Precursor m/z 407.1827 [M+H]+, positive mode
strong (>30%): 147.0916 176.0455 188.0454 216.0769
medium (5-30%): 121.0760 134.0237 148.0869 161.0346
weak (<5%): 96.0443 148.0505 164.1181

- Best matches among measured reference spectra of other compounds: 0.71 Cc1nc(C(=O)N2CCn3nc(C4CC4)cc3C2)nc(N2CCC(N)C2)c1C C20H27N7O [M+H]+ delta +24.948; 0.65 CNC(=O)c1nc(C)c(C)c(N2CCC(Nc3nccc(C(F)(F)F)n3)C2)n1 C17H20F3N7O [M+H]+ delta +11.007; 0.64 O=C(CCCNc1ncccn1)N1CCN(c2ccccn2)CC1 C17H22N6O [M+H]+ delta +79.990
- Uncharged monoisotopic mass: 406.1753
- Which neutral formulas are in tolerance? C21H22N6O3 (+0.2 ppm), C14H27F4N4O3P (-0.7 ppm), C16H31ClN6S2 (+3.5 ppm); 67 CHNOPSFCl formulas within 5 ppm
- Which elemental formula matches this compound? C21H22N6O3
- Assigned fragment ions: 188.0454 C9H6N3O2+; 176.0455 C8H6N3O2+; 147.0916 C9H11N2+
- Substance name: 7-{4-OXO-4-[4-(2-PYRIDYL)PIPERAZINO]BUTYL}FURO[2',3':4,5]PYRROLO[1,2-D][1,2,4]TRIAZIN-8(7H)-ONE
- What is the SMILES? O=C(CCCn1ncn2c(cc3occc32)c1=O)N1CCN(c2ccccn2)CC1
- MS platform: Orbitrap ID-X
- Energy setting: NCE 60%
